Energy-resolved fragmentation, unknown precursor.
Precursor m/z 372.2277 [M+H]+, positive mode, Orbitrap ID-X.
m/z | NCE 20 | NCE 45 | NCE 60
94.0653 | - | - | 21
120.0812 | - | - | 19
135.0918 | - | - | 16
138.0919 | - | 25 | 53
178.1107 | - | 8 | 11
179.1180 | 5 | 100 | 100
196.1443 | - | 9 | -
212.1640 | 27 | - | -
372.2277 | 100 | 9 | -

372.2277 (C21H30N3O3+) is most intense at low collision energy but is overtaken by 179.1180 (C10H15N2O+) at high collision energy.
FRAGMENTS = 179.1180 C10H15N2O+, 178.1107 C10H14N2O+, 138.0919 C8H12NO+, 135.0918 C8H11N2+, 120.0812 C8H10N+, 94.0653 C6H8N+
FORMULA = C21H29N3O3
SMILES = C(C(=O)NC1CCc2c(nc(C)n2CCO)C1)c1cccc(OC(C)C)c1
